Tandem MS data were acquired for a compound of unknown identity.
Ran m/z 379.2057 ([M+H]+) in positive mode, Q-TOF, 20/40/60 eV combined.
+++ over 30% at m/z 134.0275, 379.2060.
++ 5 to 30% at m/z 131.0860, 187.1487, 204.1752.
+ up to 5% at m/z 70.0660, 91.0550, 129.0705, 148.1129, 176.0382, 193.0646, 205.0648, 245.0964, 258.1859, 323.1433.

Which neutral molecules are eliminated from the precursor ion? C4H8 (butene) to 323.1433
Which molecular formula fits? C20H30N2O3S
Structure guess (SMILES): CC(C)(C)c1ccc(C2CCCN2C(=O)CCN2CCCS2(=O)=O)cc1
